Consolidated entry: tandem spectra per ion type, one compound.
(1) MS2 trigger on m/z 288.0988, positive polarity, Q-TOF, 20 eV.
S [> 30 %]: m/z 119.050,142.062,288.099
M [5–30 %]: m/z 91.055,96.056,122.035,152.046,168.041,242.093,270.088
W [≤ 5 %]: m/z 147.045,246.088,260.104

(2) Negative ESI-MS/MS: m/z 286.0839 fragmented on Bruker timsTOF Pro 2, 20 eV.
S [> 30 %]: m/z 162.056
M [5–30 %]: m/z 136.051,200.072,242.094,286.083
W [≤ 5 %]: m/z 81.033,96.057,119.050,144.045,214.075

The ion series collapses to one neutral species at 287.0915 from 288.0988 as [M+H]+; 287.0912 from 286.0839 as [M-H]-.
Determine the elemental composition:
C14H13N3O4
What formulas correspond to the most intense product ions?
from the [M+H]+ precursor, 242.093 C13H12N3O2+, 152.046 C6H6N3O2+, 142.062 C5H8N3O2+, 119.050 C8H7O+, 96.056 C4H6N3+
Inferred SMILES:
O=C(O)Cn1ccc(NC(=O)C2Cc3ccccc3O2)n1
